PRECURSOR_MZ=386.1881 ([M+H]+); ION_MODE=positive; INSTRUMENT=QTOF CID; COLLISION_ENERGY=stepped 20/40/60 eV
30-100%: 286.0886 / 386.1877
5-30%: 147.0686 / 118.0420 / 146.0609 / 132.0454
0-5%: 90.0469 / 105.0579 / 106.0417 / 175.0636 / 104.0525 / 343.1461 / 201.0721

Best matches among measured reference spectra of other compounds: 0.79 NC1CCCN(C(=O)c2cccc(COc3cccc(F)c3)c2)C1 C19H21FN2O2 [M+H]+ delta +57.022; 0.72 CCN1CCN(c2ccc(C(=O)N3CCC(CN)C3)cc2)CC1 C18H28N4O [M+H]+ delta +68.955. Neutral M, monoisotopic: 385.1802. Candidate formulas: C21H24FN3O3 (+1.7 ppm), C15H26F3N3O5 (-4.2 ppm), C16H22F3N7O (-7.7 ppm), C18H26ClF2N5 (-9.5 ppm); 75 CHNOPSFCl formulas within 10 ppm. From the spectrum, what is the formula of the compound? C21H24FN3O3. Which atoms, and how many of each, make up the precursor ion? C21H25FN3O3+. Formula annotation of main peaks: 286.0886 C16H13FNO3+. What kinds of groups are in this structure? amide, tertiary amine, benzene ring, piperazine, aryl fluoride. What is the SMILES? CN1CCN(C(=O)c2ccc(CNC(=O)COc3ccc(F)cc3)cc2)CC1. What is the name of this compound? 2-(4-fluorophenoxy)-N-{[4-(4-methylpiperazine-1-carbonyl)phenyl]methyl}acetamide.
